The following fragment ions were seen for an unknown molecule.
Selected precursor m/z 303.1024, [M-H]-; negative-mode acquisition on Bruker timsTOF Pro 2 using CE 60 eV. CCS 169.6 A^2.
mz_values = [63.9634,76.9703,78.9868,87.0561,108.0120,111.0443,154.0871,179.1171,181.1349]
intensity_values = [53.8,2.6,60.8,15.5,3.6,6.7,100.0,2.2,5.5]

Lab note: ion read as [M-H]-, so M = 303.1024 + 1.0073 = 304.1097 Da.
Exam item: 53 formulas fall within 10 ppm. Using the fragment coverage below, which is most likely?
C11H18FN4O3P -1.2 ppm, 78%
C12H20N2O5S +1.3 ppm, 100%
C7H21ClN6O3S +4.1 ppm, 100%
C8H19F2N4O4P -5.0 ppm, 78%
C10H17FN6O2S -6.9 ppm, 100%
Fragment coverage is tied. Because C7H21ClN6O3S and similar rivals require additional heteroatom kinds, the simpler C12H20N2O5S is chosen (+1.3 ppm; RDBE 4).
Assigned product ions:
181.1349 C10H17N2O-, loss of C2H2O4S
154.0871 C8H12NO2-, loss of C4H7NO3S
111.0443 C6H7O2-, loss of C6H12N2O3S
108.0120 C2H6NO2S-, loss of C10H13NO3
87.0561 C3H7N2O-, loss of C9H12O4S
78.9868 CH3O2S-, loss of C11H16N2O3
63.9634 O2S-, loss of C12H19N2O3
These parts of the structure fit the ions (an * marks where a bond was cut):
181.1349 *N(C)CC(=O)N1CC2CCCC2(*)C1
154.0871 *N1CC2CCCC2(C(=O)O)C1
111.0443 *C1CCCC1(*)C(=O)O
108.0120 *N(C)S(C)(=O)=O
All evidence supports C12H20N2O5S with the connectivity CN(CC(=O)N1CC2CCCC2(C(=O)O)C1)S(C)(=O)=O.
Spatial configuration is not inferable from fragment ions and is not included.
